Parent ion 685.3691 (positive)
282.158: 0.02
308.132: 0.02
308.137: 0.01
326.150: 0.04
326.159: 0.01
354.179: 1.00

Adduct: [2M+Na]+
Neutral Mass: 331.1896
Formula: C18H25N3O3
Fragments: 354.179 C18H25N3NaO3+
Groups: ester; amide; pyridine; pyrrolidine
Smiles: CCOC(=O)c1cccnc1NC1CCC(C(=O)N2CCCC2)C1
Instrument: Bruker timsTOF Pro 2
Collision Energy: 60 eV
Ccs: 254.7
